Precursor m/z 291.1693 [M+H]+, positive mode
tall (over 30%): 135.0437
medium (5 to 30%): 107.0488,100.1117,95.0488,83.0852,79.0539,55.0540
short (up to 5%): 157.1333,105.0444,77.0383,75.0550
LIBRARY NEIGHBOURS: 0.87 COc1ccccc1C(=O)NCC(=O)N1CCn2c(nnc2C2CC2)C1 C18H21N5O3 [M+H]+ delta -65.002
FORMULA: C16H22N2O3
SMILES: Cc1ccc(O)c(C(=O)NCC(=O)NC2CCCCC2)c1
INSTRUMENT: Orbitrap ID-X
COLLISION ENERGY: NCE 60
